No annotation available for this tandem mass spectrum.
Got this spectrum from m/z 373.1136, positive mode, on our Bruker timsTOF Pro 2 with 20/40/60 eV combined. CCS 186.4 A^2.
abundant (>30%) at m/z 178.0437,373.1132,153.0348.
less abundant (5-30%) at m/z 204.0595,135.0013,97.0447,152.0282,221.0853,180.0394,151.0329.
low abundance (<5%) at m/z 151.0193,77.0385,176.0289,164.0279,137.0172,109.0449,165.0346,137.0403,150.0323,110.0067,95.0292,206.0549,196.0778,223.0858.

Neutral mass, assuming [M+H]+: 373.1136 - 1.0073 = 372.1063 Da.
Taking C18H17FN4O2S from the 131 candidates at 10 ppm (+1.9 ppm error, RDBE 12).
Annotated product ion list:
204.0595 C10H10N3S+, loss of C8H8FNO2
178.0437 C8H8N3S+, loss of C10H10FNO2
153.0348 C8H6FO2+, loss of C10H12N4S
135.0013 C6H3N2S+, loss of C12H15FN2O2
97.0447 C6H6F+, loss of C12H12N4O2S
Solution: 5-fluoro-2-[(4-{thieno[2,3-d]pyrimidin-4-yl}piperazin-1-yl)methyl]benzoic acid (C18H17FN4O2S), SMILES O=C(O)c1cc(F)ccc1CN1CCN(c2ncnc3sccc23)CC1.
